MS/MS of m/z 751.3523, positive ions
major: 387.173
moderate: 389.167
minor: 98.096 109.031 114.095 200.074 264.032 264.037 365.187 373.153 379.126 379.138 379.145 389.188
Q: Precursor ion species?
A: [2M+Na]+
Q: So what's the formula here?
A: C19H28N2O3S
Q: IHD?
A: 7
Q: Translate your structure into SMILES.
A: CCS(=O)(=O)N1CCC(NC(=O)Cc2ccc3c(c2)CCCC3)CC1
Q: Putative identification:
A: N-[1-(ethanesulfonyl)piperidin-4-yl]-2-(5,6,7,8-tetrahydronaphthalen-2-yl)acetamide
Q: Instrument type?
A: Bruker timsTOF Pro 2
Q: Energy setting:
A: stepped 20/40/60 eV
Q: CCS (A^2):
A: 277.4
